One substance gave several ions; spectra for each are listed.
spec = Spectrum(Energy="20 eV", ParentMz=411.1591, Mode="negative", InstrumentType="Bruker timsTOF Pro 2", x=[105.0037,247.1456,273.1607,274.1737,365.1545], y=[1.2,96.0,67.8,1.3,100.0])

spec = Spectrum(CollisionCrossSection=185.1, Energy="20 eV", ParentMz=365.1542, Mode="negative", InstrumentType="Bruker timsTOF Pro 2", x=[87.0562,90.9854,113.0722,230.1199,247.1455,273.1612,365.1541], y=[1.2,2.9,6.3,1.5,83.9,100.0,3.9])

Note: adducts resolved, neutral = 366.1609 from 411.1591 as [M+HCOO]-, 366.1615 from 365.1542 as [M-H]-.
Formula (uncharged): C18H26N2O4S. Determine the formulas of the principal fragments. from the [M-H]- precursor, 273.1612 C16H21N2O2-; 247.1455 C14H19N2O2-; 113.0722 C5H9N2O-. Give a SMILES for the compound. Cc1ccc(CCC(=O)NC(C)C(=O)N2CCS(=O)(=O)CC2)c(C)c1. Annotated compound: 3-(2,4-dimethylphenyl)-N-[1-(1,1-dioxo-1lambda6-thiomorpholin-4-yl)-1-oxopropan-2-yl]propanamide.
